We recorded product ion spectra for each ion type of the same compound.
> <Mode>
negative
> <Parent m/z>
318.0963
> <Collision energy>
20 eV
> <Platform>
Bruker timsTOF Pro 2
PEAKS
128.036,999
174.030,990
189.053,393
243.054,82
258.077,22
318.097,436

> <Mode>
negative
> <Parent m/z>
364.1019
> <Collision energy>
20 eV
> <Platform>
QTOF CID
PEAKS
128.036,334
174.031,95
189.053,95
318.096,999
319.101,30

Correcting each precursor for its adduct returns 319.1036 from 318.0963 as [M-H]-; 319.1037 from 364.1019 as [M+HCOO]-.
FORMULA	C14H16F3NO4
FRAGMENTS	from the [M-H]- precursor, 189.053 C9H8F3O-; 174.030 C8H5F3O-; 128.036 C5H6NO3-
SMILES	O1CC(O)C(NC(=O)C(OC)c2ccccc2C(F)(F)F)C1
NAME	rac-N-[(3R,4R)-4-hydroxyoxolan-3-yl]-2-methoxy-2-[2-(trifluoromethyl)phenyl]acetamide
